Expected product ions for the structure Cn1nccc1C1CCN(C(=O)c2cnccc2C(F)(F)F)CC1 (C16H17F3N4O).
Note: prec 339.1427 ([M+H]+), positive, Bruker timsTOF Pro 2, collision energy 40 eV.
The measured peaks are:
tall: [174.0166]
medium: [146.0215	176.0320]
short: [109.0764	126.0353	183.0371	339.1432]
